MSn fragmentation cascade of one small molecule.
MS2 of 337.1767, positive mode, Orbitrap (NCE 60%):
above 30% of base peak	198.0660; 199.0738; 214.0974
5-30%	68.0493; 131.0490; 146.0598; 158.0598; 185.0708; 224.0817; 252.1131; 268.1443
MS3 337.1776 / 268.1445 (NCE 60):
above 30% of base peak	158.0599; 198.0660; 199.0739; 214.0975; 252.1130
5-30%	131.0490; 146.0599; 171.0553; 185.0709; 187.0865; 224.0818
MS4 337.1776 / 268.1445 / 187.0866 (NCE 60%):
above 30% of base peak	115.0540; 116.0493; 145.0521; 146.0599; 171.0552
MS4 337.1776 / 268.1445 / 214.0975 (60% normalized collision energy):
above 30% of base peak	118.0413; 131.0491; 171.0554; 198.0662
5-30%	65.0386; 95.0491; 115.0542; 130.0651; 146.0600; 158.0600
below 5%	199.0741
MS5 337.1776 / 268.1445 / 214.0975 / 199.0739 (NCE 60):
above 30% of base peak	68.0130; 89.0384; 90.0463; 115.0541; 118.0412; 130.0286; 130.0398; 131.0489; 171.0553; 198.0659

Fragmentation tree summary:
C18H21N6O+, minus C2H3N3 gives C16H18N3O+, minus C5H7N gives C11H11N2O+
C18H21N6O+, minus C2H3N3 gives C16H18N3O+, minus C4H6 gives C12H12N3O+, minus CH3 gives C11H9N3O+
{"adduct": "[M+H]+", "formula": "C18H20N6O", "smiles": "COc1ccccc1-c1ccc(N2CCC(n3ccnn3)CC2)nn1"}
